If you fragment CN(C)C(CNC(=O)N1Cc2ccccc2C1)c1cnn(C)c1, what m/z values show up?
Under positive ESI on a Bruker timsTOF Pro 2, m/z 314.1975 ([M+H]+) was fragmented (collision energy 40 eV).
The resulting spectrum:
mz:146.0607 ab:100 C9H8NO+
mz:118.0655 ab:11 C8H8N+
mz:119.0497 ab:10
mz:91.0543 ab:9 C7H7+
mz:120.0813 ab:3 C8H10N+
mz:117.0575 ab:2 C8H7N+
mz:128.0497 ab:2 C9H6N+
CCS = 180.3
